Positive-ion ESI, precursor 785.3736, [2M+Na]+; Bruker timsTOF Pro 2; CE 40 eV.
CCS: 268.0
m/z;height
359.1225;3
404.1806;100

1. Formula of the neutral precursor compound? C19H23N7O2
2. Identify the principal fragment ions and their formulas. 404.1806 C19H23N7NaO2+
